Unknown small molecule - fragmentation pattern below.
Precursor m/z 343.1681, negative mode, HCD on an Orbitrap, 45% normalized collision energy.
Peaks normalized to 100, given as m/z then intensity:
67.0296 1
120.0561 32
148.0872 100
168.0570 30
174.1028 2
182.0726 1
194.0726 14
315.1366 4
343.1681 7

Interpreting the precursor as [M-H]- gives M = 343.1681 + 1.0073, i.e. 344.1754 Da.
Tolerance 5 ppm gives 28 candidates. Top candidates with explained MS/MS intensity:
C9H25FN8O3S -0.2 ppm, 58%
C12H21F5N6 +1.7 ppm, 57%
C17H21FN6O -2.1 ppm, 100%
C9H23ClF2N10 -2.9 ppm, 83%
Fragment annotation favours C17H21FN6O, with a -2.1 ppm error and RDBE of 10.
Given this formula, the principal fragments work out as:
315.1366 C15H16FN6O-, loss of ethylene (C2H4)
120.0561 C6H6N3-, loss of C11H14FN3O
The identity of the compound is Cc1nc(N2CCN(c3cc(C4CCC4)ncn3)CC2)[nH]c(=O)c1F, formula C17H21FN6O.
Exact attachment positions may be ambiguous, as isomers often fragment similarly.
